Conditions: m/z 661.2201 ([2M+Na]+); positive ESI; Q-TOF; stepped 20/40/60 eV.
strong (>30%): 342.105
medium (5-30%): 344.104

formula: C16H18FN3OS
fragments: 342.105 C16H18FN3NaOS+
rdbe: 9
